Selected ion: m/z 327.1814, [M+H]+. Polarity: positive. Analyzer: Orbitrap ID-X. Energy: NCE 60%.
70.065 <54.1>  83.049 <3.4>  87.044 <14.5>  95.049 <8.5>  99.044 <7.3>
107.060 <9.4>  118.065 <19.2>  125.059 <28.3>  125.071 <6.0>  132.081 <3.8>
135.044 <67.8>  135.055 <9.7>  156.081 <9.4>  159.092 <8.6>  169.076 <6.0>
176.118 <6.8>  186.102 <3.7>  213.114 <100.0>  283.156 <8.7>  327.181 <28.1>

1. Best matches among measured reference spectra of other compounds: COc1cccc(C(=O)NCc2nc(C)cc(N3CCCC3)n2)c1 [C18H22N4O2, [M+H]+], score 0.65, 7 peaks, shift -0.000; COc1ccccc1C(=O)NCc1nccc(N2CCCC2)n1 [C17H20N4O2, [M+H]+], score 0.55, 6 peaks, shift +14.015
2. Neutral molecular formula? C18H22N4O2
3. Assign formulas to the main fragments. 283.156 C16H19N4O+, 213.114 C12H13N4+, 169.076 C11H9N2+, 125.059 C7H9O2+, 99.044 C5H7O2+, 95.049 C6H7O+, 87.044 C4H7O2+, 70.065 C4H8N+
4. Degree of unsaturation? 10
5. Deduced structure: Cc1cccc(-c2nnc(C)c(N3CCC4(CC3)OCCO4)n2)c1
